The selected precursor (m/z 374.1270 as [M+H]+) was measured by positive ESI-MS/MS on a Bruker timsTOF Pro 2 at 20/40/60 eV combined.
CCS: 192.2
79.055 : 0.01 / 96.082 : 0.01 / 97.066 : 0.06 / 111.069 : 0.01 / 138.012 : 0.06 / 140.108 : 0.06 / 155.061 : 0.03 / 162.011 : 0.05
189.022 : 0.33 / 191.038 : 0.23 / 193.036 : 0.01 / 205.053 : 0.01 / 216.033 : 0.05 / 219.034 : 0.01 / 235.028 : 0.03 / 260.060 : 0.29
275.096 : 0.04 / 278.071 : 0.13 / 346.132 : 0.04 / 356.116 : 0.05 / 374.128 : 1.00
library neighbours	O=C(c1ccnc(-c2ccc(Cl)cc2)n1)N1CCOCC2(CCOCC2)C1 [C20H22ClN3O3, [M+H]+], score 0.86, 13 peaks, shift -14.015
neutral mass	373.1193
formula	C19H20ClN3O3
fragments	260.060 C13H11ClN3O+, 191.038 C10H8ClN2+, 189.022 C10H6ClN2+, 140.108 C8H14NO+, 97.066 C6H9O+
smiles	O=C(c1ccnc(-c2ccc(Cl)cc2)n1)N1CCOC2(CCOCC2)C1
name	4-[2-(4-chlorophenyl)pyrimidine-4-carbonyl]-1,9-dioxa-4-azaspiro[5.5]undecane
